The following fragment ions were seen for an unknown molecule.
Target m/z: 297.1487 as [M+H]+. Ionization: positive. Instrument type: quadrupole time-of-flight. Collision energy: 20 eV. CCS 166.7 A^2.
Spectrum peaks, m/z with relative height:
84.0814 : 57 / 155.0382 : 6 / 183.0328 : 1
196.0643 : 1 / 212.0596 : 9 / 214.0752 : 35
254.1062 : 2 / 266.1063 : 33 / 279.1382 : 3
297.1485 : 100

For [M+H]+ the neutral molecule weighs 297.1487 - 1.0073 = 296.1414.
Of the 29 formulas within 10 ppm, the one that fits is C14H21ClN4O (+3.5 ppm, RDBE 6).
My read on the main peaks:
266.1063 C13H17ClN3O+, loss of methylamine (CH5N)
214.0752 C9H13ClN3O+, loss of C5H9N
212.0596 C9H11ClN3O+, loss of C5H11N
155.0382 C7H8ClN2+, loss of C7H14N2O
84.0814 C5H10N+, loss of C9H12ClN3O; tetrahydropyridinium (piperidine type)
Note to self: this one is Clc1cnc(C(C)C)nc1C(=O)N1CCC(NC)CC1, C14H21ClN4O.
